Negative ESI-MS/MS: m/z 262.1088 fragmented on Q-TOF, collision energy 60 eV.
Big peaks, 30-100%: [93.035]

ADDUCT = [M-H]-
NEUTRAL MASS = 263.1158
PRECURSOR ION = C14H16NO4-
FRAGMENTS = 93.035 C6H5O-
FORMULA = C14H17NO4
RDBE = 7
GROUPS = carboxylic acid, amide, benzene ring, pyrrolidine
SMILES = CC(Oc1ccccc1)C(=O)N1CCCC1C(=O)O
